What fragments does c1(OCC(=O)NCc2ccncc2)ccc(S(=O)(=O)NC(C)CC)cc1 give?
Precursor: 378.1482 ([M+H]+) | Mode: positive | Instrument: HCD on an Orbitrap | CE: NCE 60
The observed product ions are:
30-100%: 156.081	184.076	107.060 [C6H7N2+]	149.071 [C8H9N2O+]	120.044 [C7H6NO+]	121.076 [C7H9N2+]	172.076	93.057 [C6H7N+]
